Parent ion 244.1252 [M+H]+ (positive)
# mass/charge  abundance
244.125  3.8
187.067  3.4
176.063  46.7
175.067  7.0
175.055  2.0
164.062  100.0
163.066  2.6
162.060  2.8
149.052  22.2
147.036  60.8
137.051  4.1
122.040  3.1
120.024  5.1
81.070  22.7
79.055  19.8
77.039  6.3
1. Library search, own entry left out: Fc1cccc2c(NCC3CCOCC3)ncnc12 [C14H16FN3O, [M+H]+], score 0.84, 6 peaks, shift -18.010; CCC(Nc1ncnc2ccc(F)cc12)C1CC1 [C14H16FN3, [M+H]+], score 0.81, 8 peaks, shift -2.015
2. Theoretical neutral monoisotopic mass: 243.1172
3. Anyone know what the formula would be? C14H14FN3
4. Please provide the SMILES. Fc1ccc2ncnc(NC3C4CCCC43)c2c1
5. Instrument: Bruker timsTOF Pro 2
6. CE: 40 eV
7. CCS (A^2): 157.9
